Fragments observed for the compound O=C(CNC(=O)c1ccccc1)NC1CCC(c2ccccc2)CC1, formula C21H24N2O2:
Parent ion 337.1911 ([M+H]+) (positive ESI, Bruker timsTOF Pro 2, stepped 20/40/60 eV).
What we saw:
S (above 30% of base peak): 105.034 [C7H5O+] 176.144 [C12H18N+] 77.039 [C6H5+] 91.054 [C7H7+]
M (5-30%): 162.056 [C9H8NO2+] 159.117 [C12H15+] 134.061 [C8H8NO+]
W (below 5%): 81.070 [C6H9+] 117.070 [C9H9+]
CCS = 194.1
